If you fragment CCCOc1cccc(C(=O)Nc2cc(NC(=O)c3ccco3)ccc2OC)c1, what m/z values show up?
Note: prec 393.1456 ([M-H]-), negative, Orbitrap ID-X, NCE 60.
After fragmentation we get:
ProductMz;Abundance [%]
311.1025;72
251.0454;18
243.0399;100
215.0450;21
175.0139;38
